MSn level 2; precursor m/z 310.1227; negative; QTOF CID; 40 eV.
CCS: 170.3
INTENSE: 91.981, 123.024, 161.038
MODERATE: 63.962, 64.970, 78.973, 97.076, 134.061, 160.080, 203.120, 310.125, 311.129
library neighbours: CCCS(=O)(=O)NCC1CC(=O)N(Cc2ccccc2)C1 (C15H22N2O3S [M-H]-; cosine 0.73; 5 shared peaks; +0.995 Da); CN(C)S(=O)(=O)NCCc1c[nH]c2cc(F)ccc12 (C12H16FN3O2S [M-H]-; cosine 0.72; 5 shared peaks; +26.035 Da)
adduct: [M-H]-
formula: C14H21N3O3S
smiles: CN(C)S(=O)(=O)NC1CCCN(C(=O)c2ccccc2)C1
name: [(1-benzoylpiperidin-3-yl)sulfamoyl]dimethylamine
